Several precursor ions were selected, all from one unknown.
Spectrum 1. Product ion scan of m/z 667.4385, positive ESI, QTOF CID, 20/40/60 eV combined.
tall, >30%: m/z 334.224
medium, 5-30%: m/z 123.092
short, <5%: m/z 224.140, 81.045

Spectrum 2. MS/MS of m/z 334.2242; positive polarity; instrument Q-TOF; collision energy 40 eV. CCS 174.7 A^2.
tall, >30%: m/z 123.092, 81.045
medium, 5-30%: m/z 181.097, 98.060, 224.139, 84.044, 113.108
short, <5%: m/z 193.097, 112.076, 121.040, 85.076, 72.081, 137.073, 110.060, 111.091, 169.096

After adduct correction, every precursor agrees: 333.2156 from 667.4385 as [2M+H]+; 333.2169 from 334.2242 as [M+H]+.
State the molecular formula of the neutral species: C17H27N5O2. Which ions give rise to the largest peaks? from the [M+H]+ precursor, 224.139 C11H18N3O2+, 181.097 C9H13N2O2+, 123.092 C7H11N2+, 98.060 C5H8NO+, 81.045 C4H5N2+. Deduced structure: CC(C)n1ccnc1CN1CCCN(C(=O)C2CCC(=O)N2)CC1.
